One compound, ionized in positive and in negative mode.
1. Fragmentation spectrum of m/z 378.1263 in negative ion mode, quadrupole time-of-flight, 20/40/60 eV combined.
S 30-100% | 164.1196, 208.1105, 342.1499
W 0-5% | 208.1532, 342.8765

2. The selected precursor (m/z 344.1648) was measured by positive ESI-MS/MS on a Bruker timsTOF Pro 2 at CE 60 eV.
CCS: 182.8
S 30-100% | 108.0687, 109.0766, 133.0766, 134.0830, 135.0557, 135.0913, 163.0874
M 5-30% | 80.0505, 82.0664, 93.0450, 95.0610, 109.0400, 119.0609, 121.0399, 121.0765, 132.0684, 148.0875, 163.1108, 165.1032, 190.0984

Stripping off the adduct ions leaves 343.1569 from 378.1263 as [M+Cl]-, 343.1575 from 344.1648 as [M+H]+.
{"formula": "C15H25N3O4S", "fragments": "from the [M+H]+ precursor, 163.0874 C9H11N2O+, 135.0913 C8H11N2+, 135.0557 C7H7N2O+, 133.0766 C8H9N2+, 108.0687 C6H8N2+", "smiles": "c1(C(=O)O)[nH]c(C2CCCN(S(=O)(=O)CCC(C)C)C2)nc1C", "name": "4-methyl-2-[1-(3-methylbutanesulfonyl)piperidin-3-yl]-1H-imidazole-5-carboxylic acid"}
